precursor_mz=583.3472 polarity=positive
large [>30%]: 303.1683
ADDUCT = [2M+Na]+
FORMULA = C15H24N2O3
FRAGMENTS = 303.1683 C15H24N2NaO3+
INSTRUMENT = Bruker timsTOF Pro 2
COLLISION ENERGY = 20 eV
CCS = 252.2
